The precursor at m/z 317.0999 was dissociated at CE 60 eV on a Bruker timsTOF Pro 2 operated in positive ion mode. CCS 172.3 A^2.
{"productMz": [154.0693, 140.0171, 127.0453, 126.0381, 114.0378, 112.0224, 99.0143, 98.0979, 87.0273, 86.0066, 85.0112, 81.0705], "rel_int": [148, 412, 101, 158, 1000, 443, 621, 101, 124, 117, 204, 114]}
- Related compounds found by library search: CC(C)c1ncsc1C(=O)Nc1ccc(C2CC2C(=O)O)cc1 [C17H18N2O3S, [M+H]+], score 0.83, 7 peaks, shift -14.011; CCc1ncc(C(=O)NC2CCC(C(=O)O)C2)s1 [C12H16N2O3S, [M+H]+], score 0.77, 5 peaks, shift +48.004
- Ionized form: [M+H]+
- Suggest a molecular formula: C13H20N2O3S2
- For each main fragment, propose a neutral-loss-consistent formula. 140.0171 C6H6NOS+, 114.0378 C5H8NS+, 112.0224 C5H6NS+, 99.0143 C4H5NS+, 87.0273 C4H7S+, 86.0066 C3H4NS+, 85.0112 C4H5S+, 81.0705 C6H9+
- RDBE: 5
- Canonical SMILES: CCc1ncsc1C(=O)NC1CCC(S(C)(=O)=O)CC1
